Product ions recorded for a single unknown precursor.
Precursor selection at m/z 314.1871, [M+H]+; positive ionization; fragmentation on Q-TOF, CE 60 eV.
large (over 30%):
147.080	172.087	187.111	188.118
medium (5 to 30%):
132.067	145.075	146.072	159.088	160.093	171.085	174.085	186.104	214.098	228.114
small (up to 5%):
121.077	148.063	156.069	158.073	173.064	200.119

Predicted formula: C18H23N3O2. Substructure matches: amide, benzene ring, imidazole. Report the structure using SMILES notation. Cn1c(C2CC2)nc2cc(NC(=O)CCC3CCCO3)ccc21. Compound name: N-(2-cyclopropyl-1-methyl-1H-1,3-benzodiazol-5-yl)-3-(oxolan-2-yl)propanamide.
